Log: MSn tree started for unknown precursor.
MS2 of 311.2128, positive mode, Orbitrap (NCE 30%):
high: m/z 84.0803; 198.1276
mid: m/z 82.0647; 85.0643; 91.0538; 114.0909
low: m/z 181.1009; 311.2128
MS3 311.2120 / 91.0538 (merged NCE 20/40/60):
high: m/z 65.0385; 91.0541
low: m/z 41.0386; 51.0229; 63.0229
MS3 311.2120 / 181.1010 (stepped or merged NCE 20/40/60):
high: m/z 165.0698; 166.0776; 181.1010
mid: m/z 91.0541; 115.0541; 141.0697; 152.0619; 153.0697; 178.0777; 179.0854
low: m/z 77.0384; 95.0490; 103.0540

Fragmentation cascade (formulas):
C20H27N2O+, minus C13H20N2O gives C7H7+
C20H27N2O+, minus C6H14N2O gives C14H13+
adduct	[M+H]+
formula	C20H26N2O
smiles	c1ccccc1CN(Cc1ccccc1)C1CCNCC1OC
